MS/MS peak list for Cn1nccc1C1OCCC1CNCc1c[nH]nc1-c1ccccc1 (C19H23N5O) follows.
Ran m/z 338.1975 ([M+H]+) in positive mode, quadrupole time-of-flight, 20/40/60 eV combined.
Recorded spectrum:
338.1970:2.1 (C19H24N5O+), 309.1697:9.0 (C18H21N4O+), 182.1292:45.0 (C9H16N3O+), 165.1032:2.1 (C9H13N2O+), 157.0768:100.0 (C10H9N2+), 153.1030:36.3 (C8H13N2O+), 140.0501:17.5 (C10H6N+), 130.0660:29.8 (C9H8N+), 123.0923:2.8 (C7H11N2+), 122.0847:2.2 (C7H10N2+), 117.0578:3.7 (C8H7N+), 116.0503:3.4 (C8H6N+), 103.0548:10.9, 77.0390:3.6 (C6H5+)
Ion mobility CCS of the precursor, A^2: 176.8
